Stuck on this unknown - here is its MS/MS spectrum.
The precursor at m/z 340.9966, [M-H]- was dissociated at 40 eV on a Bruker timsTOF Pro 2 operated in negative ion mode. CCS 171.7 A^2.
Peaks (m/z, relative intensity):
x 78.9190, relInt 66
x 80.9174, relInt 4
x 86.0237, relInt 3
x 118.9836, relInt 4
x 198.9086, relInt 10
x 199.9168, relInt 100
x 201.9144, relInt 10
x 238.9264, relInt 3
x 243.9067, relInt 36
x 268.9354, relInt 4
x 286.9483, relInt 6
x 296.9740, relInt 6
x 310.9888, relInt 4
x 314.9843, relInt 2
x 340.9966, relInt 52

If [M-H]- is correct, the neutral compound is 340.9966 + 1.0073 = 342.0039 Da.
Allowing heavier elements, C13H15BrN2O2S fits at +0.3 ppm (RDBE 7).
Observed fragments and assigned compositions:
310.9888 C12H12BrN2OS-, loss of formaldehyde (CH2O)
286.9483 C9H8BrN2O2S-, loss of C4H6
199.9168 C6H3BrNS-, loss of C7H11NO2
198.9086 C6H2BrNS-, loss of C7H12NO2
78.9190 Br-, loss of C13H14N2O2S; bromide
Answer: 4-{2-bromo-6H-thieno[2,3-b]pyrrole-5-carbonyl}-2-ethylmorpholine; C13H15BrN2O2S; CCC1CN(C(=O)c2cc3cc(Br)sc3[nH]2)CCO1
